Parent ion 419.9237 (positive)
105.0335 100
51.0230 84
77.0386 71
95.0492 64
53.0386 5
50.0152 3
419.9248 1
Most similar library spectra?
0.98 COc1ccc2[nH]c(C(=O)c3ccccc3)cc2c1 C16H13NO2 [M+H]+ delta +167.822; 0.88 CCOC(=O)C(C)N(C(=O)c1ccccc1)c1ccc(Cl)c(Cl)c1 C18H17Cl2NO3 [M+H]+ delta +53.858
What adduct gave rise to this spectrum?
[M+H]+
Based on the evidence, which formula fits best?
C17H11Br2NO2
What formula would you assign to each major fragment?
105.0335 C7H5O+; 95.0492 C6H7O+; 77.0386 C6H5+
Number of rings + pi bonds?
12
What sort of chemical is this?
Quinolines and derivatives / Haloquinolines
Structural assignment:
Cc1ccc2c(Br)cc(Br)c(OC(=O)c3ccccc3)c2n1
Which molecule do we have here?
Broxaldine
MS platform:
Orbitrap ID-X, MSn scans merged into one pseudo-MS2
Energy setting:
NCE 15/20/40/60 merged
